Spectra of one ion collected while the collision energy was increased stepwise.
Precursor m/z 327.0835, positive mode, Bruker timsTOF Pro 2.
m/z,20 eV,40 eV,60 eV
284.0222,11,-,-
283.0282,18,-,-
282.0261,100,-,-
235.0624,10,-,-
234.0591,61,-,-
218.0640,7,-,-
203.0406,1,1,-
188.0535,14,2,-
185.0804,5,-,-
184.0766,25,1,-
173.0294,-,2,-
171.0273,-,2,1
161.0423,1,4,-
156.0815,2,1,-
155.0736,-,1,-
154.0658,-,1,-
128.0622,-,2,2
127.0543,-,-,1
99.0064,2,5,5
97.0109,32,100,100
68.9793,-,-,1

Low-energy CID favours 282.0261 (C12H12NO3S2+), whereas high-energy CID favours 97.0109 (C5H5S+).
ADDUCT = [M+H]+
FRAGMENTS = 282.0261 C12H12NO3S2+, 188.0535 C11H10NS+, 97.0109 C5H5S+
FORMULA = C14H18N2O3S2
SMILES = COc1cc(NCc2cccs2)ccc1S(=O)(=O)N(C)C
